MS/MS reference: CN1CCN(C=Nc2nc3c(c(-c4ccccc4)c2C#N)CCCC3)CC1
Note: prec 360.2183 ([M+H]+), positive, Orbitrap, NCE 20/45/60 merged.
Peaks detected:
44.049 4
56.049 2
58.065 27
70.065 4
83.060 2
99.091 11
101.107 55
111.091 83
262.134 6
360.218 100
